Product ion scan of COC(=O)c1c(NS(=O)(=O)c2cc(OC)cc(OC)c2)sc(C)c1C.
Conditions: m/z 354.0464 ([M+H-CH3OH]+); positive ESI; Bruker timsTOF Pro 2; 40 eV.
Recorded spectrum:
153.0250 : 100
185.0275 : 38
125.0305 : 36
138.0015 : 19
122.0371 : 14
137.0601 : 13
98.0194 : 9
124.0220 : 9
127.0220 : 7
97.0118 : 6
152.0174 : 6
80.0503 : 6
107.0499 : 5
232.0440 : 4
81.0589 : 3
109.0654 : 3
275.0616 : 3
168.0250 : 3
110.0072 : 3
77.0395 : 2
CCS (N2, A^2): 177.8
